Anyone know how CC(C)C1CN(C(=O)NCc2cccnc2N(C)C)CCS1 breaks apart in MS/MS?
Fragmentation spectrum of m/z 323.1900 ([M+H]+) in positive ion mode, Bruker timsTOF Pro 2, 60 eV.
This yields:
<data>
<peak productMz="92.050" RelativeIntensity="1000" ion="C6H6N+"/>
<peak productMz="135.092" RelativeIntensity="393" ion="C8H11N2+"/>
<peak productMz="123.092" RelativeIntensity="160" ion="C7H11N2+"/>
<peak productMz="108.069" RelativeIntensity="72" ion="C6H8N2+"/>
<peak productMz="94.065" RelativeIntensity="66" ion="C6H8N+"/>
<peak productMz="65.039" RelativeIntensity="64" ion="C5H5+"/>
<peak productMz="80.050" RelativeIntensity="45" ion="C5H6N+"/>
<peak productMz="121.076" RelativeIntensity="44" ion="C7H9N2+"/>
</data>
Collision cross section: 182.1
